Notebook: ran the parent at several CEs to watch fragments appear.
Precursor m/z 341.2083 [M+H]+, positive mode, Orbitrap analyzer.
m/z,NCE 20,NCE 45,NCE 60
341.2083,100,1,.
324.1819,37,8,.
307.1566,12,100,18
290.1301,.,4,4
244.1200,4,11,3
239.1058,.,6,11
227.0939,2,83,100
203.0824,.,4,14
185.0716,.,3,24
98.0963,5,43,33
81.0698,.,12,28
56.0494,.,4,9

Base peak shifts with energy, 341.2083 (C18H25N6O+) first, then 227.0939 (C12H11N4O+) at the top of the ramp.
{"formula": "C18H24N6O", "smiles": "Cc1cccc(Nc2nc(NC3CCCCC3N)ncc2C(N)=O)c1"}
